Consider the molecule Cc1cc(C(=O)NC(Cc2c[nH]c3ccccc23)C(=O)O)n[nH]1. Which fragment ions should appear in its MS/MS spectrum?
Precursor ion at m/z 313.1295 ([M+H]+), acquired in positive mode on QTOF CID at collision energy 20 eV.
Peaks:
<peaks>
109.0398, 15;
126.0663, 5;
130.0654, 19;
146.0605, 3;
150.0661, 11;
159.0926, 11;
170.0600, 2;
188.0707, 28;
238.0973, 5;
249.1136, 56;
250.1056, 26;
251.1009, 3;
267.1246, 100;
295.1197, 6;
313.1292, 4
</peaks>
CCS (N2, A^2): 169.1
